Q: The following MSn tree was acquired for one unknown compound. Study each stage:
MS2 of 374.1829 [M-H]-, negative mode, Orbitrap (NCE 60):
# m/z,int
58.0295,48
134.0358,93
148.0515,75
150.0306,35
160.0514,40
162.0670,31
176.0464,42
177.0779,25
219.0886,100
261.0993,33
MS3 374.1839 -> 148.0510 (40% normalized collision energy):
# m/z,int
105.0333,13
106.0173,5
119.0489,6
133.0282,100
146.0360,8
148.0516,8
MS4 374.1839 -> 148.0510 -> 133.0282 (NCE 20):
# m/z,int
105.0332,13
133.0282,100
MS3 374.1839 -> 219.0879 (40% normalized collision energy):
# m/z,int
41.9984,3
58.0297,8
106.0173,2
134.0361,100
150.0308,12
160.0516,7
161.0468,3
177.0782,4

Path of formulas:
C18H24N5O4- -(C11H18N2O3)-> C7H6N3O- -(CH3)-> C6H3N3O-
C18H24N5O4- -(C8H13NO2)-> C10H11N4O2-
- Based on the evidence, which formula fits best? C18H25N5O4
- Identify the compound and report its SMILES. COc1ccc(NC(=O)C2CCNC(=O)C2)c(N2CCN(C(C)=O)CC2)n1
